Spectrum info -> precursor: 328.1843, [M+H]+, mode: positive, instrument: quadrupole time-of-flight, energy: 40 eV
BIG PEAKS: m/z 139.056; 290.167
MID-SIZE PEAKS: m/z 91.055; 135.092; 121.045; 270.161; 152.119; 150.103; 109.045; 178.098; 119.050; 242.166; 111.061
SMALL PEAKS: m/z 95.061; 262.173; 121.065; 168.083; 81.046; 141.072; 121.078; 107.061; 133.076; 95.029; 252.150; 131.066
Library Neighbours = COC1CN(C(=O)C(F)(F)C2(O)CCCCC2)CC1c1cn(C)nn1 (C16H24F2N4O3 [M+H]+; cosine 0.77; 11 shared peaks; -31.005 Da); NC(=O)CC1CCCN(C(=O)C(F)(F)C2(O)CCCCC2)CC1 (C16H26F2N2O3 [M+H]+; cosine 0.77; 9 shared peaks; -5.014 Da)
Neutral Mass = 327.1758
Formula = C16H23F2N3O2
Smiles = O=C(N1CCC(c2ccn[nH]2)CC1)C(F)(F)C1(O)CCCCC1
